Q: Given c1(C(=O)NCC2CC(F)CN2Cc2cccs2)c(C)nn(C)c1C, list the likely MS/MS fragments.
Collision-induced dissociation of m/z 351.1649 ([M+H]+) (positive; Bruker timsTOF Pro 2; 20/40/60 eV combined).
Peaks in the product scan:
97.0111:100 137.0715:91 145.0776:2 207.0956:29 209.0924:2 351.1655:44
Collision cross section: 180.7
